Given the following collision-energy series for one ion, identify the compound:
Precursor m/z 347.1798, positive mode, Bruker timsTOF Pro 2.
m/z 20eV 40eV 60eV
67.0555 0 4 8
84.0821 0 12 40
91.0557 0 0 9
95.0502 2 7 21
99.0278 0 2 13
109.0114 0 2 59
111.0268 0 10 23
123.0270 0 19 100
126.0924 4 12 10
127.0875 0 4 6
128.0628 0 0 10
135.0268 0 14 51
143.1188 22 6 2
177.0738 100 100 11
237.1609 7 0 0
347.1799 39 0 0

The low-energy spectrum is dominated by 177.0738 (C11H13S+), the high-energy spectrum by 123.0270 (C7H7S+).
Which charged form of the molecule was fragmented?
[M+H]+
Label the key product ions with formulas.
177.0738 C11H13S+; 143.1188 C7H15N2O+; 135.0268 C8H7S+; 126.0924 C7H12NO+; 123.0270 C7H7S+; 111.0268 C6H7S+; 109.0114 C6H5S+; 99.0278 C5H7S+
Best-fit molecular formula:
C19H26N2O2S
Can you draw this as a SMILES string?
CC(=O)N1CCC(NC(=O)C2(Sc3ccccc3)CCCC2)CC1
